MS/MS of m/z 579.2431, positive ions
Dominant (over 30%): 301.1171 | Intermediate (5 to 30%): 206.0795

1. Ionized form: [2M+Na]+
2. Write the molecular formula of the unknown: C14H18N2O4
3. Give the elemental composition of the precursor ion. C28H36N4NaO8+
4. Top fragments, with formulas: 206.0795 C9H13NNaO3+
5. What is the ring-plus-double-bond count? 7
6. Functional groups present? carboxylic acid; amide; pyridine; piperidine
7. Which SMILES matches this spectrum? O=C(O)C1CCCN(C(=O)CCn2ccccc2=O)C1
8. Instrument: Bruker timsTOF Pro 2
9. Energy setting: stepped 20/40/60 eV
10. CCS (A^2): 225.5
